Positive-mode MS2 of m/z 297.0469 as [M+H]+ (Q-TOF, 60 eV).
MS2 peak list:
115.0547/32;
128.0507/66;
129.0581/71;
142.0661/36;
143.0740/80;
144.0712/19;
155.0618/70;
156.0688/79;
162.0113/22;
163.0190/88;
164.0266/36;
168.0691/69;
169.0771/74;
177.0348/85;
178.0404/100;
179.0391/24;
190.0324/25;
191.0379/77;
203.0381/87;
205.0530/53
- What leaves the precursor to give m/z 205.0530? C2H4O2S
- Predicted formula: C13H13ClN2O2S
- Best-matching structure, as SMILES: c1cnc2ccc(Cl)cc2c1N1CCS(=O)(=O)CC1
